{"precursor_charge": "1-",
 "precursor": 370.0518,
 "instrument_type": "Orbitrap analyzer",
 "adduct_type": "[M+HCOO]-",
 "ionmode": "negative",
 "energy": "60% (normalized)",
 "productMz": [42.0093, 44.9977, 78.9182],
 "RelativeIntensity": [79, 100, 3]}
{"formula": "C12H16BrN5O", "precursor_ion": "C13H17BrN5O3-", "fragments": "78.9182 Br-", "smiles": "CCCn1nnnc1NCc1cc(Br)ccc1OC"}
